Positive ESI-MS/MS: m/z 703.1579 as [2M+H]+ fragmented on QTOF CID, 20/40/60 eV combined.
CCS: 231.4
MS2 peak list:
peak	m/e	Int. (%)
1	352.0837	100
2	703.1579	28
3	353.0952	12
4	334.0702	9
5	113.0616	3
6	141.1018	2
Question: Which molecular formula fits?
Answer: C14H16F3NO4S
Question: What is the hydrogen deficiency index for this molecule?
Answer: 6
Question: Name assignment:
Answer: 1-(3-methanesulfonyl-4-methylbenzoyl)-3-(trifluoromethyl)pyrrolidin-3-ol
Question: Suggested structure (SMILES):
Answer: Cc1ccc(C(=O)N2CCC(O)(C(F)(F)F)C2)cc1S(C)(=O)=O
